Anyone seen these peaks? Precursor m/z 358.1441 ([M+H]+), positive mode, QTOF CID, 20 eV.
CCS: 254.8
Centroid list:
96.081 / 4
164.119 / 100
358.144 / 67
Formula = C18H20ClN5O
Smiles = Clc1cccc(-c2noc(CCN3CCC(c4ncc[nH]4)CC3)n2)c1
